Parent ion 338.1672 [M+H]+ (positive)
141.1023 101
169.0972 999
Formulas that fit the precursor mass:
C17H21F2N3O2 (-0.8 ppm), C18H25FNO2P (-2.3 ppm), C12H21F6N3O (+3.1 ppm); 21 CHNOPSFCl formulas within 5 ppm
Which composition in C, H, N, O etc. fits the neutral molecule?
C17H21F2N3O2
Compound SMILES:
C(CCN1C(=O)NC(C)(C)C1=O)N1CCCc2cc(F)cc(F)c21
MS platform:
Orbitrap ID-X
CE:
NCE 30%
